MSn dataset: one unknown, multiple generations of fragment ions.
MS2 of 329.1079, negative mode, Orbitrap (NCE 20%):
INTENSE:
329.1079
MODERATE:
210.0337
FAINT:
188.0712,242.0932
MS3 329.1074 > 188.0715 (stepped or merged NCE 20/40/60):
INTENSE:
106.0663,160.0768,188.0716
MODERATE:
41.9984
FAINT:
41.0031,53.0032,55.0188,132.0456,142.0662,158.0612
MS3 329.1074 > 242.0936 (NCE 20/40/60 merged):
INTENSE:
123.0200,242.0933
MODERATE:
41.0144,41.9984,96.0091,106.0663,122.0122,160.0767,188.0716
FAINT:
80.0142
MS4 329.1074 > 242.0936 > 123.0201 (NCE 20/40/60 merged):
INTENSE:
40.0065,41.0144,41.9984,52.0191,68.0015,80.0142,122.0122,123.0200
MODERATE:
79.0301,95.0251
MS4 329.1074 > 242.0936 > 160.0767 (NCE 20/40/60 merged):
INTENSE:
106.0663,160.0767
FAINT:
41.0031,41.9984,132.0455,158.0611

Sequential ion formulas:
C16H17N4O2S- -(C5H7N3S)-> C11H10NO2-
Adduct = [M-H]-
Formula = C16H18N4O2S
Smiles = CCc1nnc(NC(=O)C2CC(=O)N(c3cccc(C)c3)C2)s1
